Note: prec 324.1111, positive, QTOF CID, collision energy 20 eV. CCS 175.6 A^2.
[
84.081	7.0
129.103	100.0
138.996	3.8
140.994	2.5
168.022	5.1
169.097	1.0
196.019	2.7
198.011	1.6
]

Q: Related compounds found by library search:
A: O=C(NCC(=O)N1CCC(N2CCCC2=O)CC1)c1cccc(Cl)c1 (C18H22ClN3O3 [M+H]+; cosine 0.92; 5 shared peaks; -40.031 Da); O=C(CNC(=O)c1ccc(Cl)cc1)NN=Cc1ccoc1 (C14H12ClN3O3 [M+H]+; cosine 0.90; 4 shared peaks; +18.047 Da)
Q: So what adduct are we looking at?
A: [M+H]+
Q: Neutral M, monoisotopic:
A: 323.1037
Q: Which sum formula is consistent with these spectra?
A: C15H18ClN3O3
Q: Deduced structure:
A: C(=O)(CNC(=O)c1ccccc1Cl)NC1CCCCNC1=O
